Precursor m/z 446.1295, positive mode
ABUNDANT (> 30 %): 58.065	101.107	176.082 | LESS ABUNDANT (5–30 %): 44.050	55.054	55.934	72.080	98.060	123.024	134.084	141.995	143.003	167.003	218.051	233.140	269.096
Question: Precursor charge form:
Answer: [M+Na]+
Question: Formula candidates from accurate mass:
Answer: C11H23F2N5O10 (-2.4 ppm), C23H22FN3O2S (-3.3 ppm), C24H26NO2PS (-4.5 ppm); 100 CHNOPSFCl formulas within 5 ppm
Question: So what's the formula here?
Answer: C23H22FN3O2S
Question: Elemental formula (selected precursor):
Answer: C23H22FN3NaO2S+
Question: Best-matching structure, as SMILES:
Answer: O=C(c1ccc(F)cc1)N1CCCN(C(=O)c2csc(Cc3ccccc3)n2)CC1
Question: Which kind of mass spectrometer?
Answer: Orbitrap ID-X, MSn scans merged into one pseudo-MS2
Question: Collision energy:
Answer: stepped or merged NCE 20/40/45/60
